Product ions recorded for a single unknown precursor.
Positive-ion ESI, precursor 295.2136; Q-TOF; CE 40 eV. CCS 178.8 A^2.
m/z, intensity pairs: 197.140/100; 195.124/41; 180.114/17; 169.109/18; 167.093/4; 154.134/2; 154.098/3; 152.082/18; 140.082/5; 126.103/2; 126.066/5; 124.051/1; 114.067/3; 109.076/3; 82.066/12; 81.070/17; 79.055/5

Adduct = [M+H]+
Formula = C15H26N4O2
Smiles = O=C(CCC(C)C)N1CCC(c2n[nH]c(=O)n2CC)CC1
